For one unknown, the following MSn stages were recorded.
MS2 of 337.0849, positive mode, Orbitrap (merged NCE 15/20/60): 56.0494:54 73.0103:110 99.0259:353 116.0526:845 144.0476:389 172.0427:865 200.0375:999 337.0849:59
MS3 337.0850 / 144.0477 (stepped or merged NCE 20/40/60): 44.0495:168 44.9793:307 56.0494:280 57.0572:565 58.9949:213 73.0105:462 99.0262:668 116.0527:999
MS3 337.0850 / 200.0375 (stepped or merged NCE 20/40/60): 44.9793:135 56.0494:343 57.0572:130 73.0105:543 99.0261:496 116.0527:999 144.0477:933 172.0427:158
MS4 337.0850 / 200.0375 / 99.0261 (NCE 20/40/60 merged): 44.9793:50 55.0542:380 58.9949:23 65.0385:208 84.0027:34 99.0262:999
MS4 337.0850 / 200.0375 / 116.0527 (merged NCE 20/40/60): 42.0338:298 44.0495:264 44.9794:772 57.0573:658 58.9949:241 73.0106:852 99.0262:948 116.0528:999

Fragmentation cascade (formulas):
C15H17N2O5S+, minus C9H7NO4 gives C6H10NOS+
C15H17N2O5S+, minus C7H7NO2 gives C8H10NO3S+, minus C3H3NO3 gives C5H7S+
C15H17N2O5S+, minus C7H7NO2 gives C8H10NO3S+, minus C3O3 gives C5H10NS+
{"adduct": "[M+H]+", "formula": "C15H16N2O5S", "smiles": "CC1SC(C)C(=O)N(CC(=O)Nc2ccc3c(c2)OCO3)C1=O"}
